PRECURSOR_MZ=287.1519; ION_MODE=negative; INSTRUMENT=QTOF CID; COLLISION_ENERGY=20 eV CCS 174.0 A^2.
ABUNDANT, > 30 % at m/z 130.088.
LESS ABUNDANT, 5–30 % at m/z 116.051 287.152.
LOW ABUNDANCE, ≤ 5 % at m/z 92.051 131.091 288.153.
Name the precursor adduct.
[M-H]-
Formula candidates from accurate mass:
C15H20N4O2 (+1.9 ppm), C12H21FN4O3 (-2.1 ppm), C13H25N2O3P (-3.8 ppm), C12H24ClF3N2 (+4.0 ppm); 15 CHNOPSFCl formulas within 10 ppm
Deduce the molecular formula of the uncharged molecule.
C15H20N4O2
Fragment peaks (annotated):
130.088 C6H12NO2-
Functional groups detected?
carboxylic acid, tertiary amine, benzene ring
Q: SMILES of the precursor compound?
CCC(C)N(CC(=O)O)Cc1cn(-c2ccccc2)nn1
Which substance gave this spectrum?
2-[(butan-2-yl)[(1-phenyl-1H-1,2,3-triazol-4-yl)methyl]amino]acetic acid
